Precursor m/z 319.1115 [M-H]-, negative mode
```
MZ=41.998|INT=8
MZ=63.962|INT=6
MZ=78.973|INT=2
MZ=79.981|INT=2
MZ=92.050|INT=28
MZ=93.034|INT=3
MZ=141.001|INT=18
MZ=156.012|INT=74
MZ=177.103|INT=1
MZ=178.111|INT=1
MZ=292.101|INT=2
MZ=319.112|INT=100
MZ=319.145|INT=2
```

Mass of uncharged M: 320.1195. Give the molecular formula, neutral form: C16H20N2O3S. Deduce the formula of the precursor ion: C16H19N2O3S-. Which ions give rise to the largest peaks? 156.012 C6H6NO2S-, 141.001 C6H5O2S-, 93.034 C6H5O-, 92.050 C6H6N-, 63.962 O2S-. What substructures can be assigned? sulfonamide, benzene ring. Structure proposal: Cc1c(C2CCCCC2)noc1NS(=O)(=O)c1ccccc1. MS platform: Orbitrap ID-X. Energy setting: stepped or merged NCE 20/45/60.
